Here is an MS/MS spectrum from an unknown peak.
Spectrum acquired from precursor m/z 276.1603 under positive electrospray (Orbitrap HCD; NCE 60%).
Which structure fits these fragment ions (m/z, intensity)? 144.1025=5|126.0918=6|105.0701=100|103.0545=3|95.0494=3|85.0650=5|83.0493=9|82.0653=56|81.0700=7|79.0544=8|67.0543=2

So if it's [M+H]+, the molecule itself is 276.1603 - 1.0073 = 275.1530 Da.
5 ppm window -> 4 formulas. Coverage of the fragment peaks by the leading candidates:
C9H21N7OS +0.7 ppm, 96%
C16H21NO3 +3.2 ppm, 100%
C14H23F2NS +4.0 ppm, 85%
In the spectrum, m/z 144.1025 is attributed to C7H14NO2+ from C16H21NO3, which C9H21N7OS cannot reproduce.
Formula C16H21NO3 matches the most product ion signal (+3.2 ppm, 7 rings plus double bonds).
What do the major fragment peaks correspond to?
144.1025 C7H14NO2+, loss of C9H8O
126.0918 C7H12NO+, loss of C9H10O2
105.0701 C8H9+, loss of C8H13NO3
103.0545 C8H7+, loss of C8H15NO3
85.0650 C5H9O+, loss of C11H13NO2
83.0493 C5H7O+, loss of C11H15NO2
82.0653 C5H8N+, loss of C11H14O3
81.0700 C6H9+, loss of C10H13NO3
79.0544 C6H7+, loss of C10H15NO3
Fragmentation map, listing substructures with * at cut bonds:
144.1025 *N1CCC(CC(=O)O)CC1
105.0701 *Cc1ccccc1C
103.0545 *Cc1ccccc1C
82.0653 *C1CCN(*)CC1
Candidate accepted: Cc1ccccc1CC(=O)N1CCC(CC(=O)O)CC1, C16H21NO3.
